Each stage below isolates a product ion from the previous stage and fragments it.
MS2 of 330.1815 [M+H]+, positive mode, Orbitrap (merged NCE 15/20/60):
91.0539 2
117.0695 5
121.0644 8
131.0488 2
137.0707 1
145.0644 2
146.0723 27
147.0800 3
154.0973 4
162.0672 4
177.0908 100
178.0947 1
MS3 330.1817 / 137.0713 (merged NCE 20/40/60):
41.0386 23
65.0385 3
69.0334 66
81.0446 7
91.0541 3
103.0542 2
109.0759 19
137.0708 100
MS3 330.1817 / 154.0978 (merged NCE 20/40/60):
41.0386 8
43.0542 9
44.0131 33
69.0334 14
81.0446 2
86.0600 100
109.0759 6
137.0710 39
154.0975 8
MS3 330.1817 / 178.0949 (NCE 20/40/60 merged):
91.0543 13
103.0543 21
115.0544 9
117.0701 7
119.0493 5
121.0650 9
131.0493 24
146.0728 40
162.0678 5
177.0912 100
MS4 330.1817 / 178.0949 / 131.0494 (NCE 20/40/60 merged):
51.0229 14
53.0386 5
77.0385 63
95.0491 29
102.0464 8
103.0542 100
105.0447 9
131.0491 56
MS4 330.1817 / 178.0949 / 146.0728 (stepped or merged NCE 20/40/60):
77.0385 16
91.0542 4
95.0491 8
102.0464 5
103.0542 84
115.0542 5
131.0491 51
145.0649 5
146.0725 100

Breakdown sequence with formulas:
C18H24N3O3+, minus C11H15NO2 gives C7H9N2O+
C18H24N3O3+, minus C11H12O2 gives C7H12N3O+
FORMULA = C18H23N3O3
SMILES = COc1cc2c(cc1OC)C(NC(=O)CCCn1cccn1)CC2
